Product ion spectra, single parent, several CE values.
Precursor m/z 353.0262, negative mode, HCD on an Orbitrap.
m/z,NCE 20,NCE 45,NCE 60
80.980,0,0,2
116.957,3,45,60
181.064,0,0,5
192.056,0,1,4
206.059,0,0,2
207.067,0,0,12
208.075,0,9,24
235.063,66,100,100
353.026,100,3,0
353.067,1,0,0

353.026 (C17H10ClN4OS-) rules the low-energy spectrum, and 235.063 (C13H7N4O-) rules the high-energy one.
Question: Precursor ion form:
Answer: [M-H]-
Question: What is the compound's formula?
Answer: C17H11ClN4OS
Question: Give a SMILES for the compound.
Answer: O=C(Nc1ccc(-c2nc3ccncc3[nH]2)cc1)c1cc(Cl)cs1
